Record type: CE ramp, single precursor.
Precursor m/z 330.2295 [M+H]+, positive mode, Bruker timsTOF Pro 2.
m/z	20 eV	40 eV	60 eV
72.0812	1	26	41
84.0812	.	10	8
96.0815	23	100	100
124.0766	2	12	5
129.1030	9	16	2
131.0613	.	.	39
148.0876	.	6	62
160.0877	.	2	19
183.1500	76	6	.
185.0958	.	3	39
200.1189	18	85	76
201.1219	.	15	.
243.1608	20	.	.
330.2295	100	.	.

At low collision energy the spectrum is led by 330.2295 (C18H28N5O+); at high energy, 96.0815 (C6H10N+) takes over.
So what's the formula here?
C18H27N5O
Give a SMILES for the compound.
CCCNC(=O)CN1CCC(Nc2nc(C)cc(C)c2C#N)CC1
Give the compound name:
2-{4-[(3-cyano-4,6-dimethylpyridin-2-yl)amino]piperidin-1-yl}-N-propylacetamide
